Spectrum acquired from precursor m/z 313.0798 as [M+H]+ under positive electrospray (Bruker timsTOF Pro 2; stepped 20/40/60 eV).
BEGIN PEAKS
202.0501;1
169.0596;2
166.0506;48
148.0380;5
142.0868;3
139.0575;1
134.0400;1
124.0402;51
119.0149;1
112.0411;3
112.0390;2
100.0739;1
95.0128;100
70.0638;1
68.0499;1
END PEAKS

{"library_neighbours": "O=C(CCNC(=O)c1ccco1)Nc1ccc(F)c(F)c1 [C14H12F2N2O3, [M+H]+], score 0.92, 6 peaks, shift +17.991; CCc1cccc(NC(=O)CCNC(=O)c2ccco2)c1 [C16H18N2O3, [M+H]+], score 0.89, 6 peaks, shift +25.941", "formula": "C14H11F3N2O3", "precursor_ion": "C14H12F3N2O3+", "fragments": "166.0506 C8H8NO3+, 148.0380 C6H5F3N+, 95.0128 C5H3O2+", "smiles": "c1(C(=O)NCCC(=O)Nc2ccc(F)c(F)c2F)ccco1"}
